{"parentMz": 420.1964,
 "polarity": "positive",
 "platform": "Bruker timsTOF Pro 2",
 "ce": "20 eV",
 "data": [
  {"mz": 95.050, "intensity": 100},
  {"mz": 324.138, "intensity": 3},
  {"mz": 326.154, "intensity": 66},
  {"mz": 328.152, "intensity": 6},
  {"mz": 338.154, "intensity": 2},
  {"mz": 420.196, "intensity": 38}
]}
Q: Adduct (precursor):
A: [M+H]+
Q: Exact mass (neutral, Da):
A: 419.1879
Q: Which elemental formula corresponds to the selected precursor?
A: C21H30N3O4S+
Q: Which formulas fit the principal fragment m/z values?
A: 326.154 C15H24N3O3S+, 324.138 C15H22N3O3S+, 95.050 C6H7O+
Q: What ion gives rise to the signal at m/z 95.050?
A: C6H7O+
Q: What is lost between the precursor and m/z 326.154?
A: C6H6O
Q: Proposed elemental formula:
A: C21H29N3O4S
Q: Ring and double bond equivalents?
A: 9
Q: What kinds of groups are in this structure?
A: amide, tertiary amine, sulfonamide, benzene ring, furan
Q: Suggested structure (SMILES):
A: CC(=O)N1CCCc2cc(S(=O)(=O)N(CCN(C)C)Cc3ccc(C)o3)ccc21
